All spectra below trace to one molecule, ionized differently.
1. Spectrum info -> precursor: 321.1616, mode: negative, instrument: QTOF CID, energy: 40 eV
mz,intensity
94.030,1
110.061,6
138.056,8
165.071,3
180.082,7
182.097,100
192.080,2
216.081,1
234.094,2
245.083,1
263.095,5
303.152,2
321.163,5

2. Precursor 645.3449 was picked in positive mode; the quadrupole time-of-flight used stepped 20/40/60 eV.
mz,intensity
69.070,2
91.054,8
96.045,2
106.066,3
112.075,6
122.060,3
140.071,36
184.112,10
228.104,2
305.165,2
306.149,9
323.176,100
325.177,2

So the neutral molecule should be 322.1689 from 321.1616 as [M-H]-; 322.1688 from 645.3449 as [2M+H]+.
Which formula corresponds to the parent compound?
C20H22N2O2
Main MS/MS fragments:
from the [2M+H]+ precursor, 323.176 C20H23N2O2+, 306.149 C20H20NO2+, 184.112 C13H14N+, 140.071 C7H10NO2+, 91.054 C7H7+
Canonical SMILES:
CC1CC(C(=O)Nc2ccccc2Cc2ccccc2)CC(=O)N1
Library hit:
rac-(2R,4S)-N-(2-benzylphenyl)-2-methyl-6-oxopiperidine-4-carboxamide
